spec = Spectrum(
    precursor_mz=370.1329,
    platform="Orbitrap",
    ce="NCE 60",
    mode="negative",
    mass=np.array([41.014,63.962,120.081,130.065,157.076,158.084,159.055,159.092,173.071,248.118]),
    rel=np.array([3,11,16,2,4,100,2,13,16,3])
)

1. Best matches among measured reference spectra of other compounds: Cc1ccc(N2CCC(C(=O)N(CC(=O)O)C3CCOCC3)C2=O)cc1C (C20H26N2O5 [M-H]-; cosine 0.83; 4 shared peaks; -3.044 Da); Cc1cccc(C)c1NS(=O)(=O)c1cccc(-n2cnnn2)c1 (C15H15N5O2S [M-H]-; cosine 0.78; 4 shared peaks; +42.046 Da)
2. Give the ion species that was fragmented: [M-H]-
3. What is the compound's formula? C18H21N5O2S
4. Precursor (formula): C18H20N5O2S-
5. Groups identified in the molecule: aniline nitrogen; sulfonamide; benzene ring
6. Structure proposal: Cc1cccc(C)c1NS(=O)(=O)c1c(C)cc(C)c(-n2cnnn2)c1C
